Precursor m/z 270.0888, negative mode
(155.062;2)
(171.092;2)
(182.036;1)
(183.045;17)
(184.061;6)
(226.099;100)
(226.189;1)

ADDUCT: [M-H]-
CANDIDATE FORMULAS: C14H13N3O3 (+1.4 ppm), C11H14FN3O4 (-2.8 ppm), C13H18ClNO3 (-5.3 ppm); 25 CHNOPSFCl formulas within 10 ppm
FORMULA: C14H13N3O3
FRAGMENTS: 226.099 C13H12N3O-
NEUTRAL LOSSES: CO2 (carbon dioxide) to 226.099
SMILES: CC(C)n1ncc2c(C(=O)O)cc(-c3ccco3)nc21
INSTRUMENT: Bruker timsTOF Pro 2
COLLISION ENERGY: 20/40/60 eV combined
CCS: 168.4
